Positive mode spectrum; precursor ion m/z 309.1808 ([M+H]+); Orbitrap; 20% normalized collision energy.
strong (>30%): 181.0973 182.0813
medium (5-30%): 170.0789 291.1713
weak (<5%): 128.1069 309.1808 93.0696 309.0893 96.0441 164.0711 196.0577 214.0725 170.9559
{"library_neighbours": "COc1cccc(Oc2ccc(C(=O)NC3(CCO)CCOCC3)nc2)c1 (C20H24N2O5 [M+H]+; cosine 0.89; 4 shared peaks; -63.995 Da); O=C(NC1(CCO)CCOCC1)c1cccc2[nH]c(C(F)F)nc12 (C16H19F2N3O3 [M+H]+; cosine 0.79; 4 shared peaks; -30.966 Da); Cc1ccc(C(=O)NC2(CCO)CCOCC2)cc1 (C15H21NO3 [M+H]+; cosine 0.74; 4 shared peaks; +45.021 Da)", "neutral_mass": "308.1736", "candidate_formulas": "C16H24N2O4 (-0.3 ppm), C14H26F2N2OS (+0.4 ppm), C13H25FN2O5 (-4.0 ppm), C9H21F5N6 (-4.1 ppm), C17H25FN2S (+4.1 ppm); 11 CHNOPSFCl formulas within 5 ppm", "formula": "C16H24N2O4", "smiles": "c1(CC)[nH]c(=O)c(C(=O)NC2(CCO)CCOCC2)cc1C"}
